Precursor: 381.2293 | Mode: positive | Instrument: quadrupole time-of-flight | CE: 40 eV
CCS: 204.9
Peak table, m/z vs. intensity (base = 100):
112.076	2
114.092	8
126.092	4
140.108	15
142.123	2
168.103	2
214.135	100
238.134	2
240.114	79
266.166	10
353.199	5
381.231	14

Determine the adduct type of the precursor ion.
[M+H]+
What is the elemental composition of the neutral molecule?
C22H28N4O2
Which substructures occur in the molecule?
amide, tertiary amine, benzene ring, morpholine, imidazole
Which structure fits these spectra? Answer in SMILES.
O=C(Nc1ccc(-c2ncc3n2CCCC3)cc1)C1(N2CCOCC2)CCC1
